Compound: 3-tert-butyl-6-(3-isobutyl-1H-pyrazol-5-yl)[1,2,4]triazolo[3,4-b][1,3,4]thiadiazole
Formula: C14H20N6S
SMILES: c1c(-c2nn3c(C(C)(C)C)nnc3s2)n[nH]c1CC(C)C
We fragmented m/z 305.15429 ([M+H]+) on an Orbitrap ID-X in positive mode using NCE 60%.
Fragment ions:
- above 30% of base peak: 121.05087 / 122.05871 / 167.06387
- 5-30%: 57.06985 [C4H9+] / 84.08071 / 163.09792 / 249.09193 [C10H13N6S+] / 305.15472 [C14H21N6S+]
